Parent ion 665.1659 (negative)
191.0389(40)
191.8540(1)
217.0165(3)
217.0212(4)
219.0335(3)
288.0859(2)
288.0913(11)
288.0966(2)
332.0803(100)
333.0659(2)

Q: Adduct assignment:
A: [2M-H]-
Q: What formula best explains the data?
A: C16H16ClN3O3
Q: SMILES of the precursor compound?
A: Cc1c(C(=O)N2CCCC2C(=O)O)cnn1-c1cccc(Cl)c1
Q: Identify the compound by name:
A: (2R)-1-[1-(3-chlorophenyl)-5-methyl-1H-pyrazole-4-carbonyl]pyrrolidine-2-carboxylic acid
Q: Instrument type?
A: Bruker timsTOF Pro 2
Q: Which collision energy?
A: 40 eV
Q: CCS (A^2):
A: 246.3
